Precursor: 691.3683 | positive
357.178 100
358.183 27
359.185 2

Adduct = [2M+Na]+
Formula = C18H26N2O4
Precursor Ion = C36H52N4NaO8+
Fragments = 357.178 C18H26N2NaO4+
Instrument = Bruker timsTOF Pro 2
Collision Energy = 60 eV
Ccs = 277.8
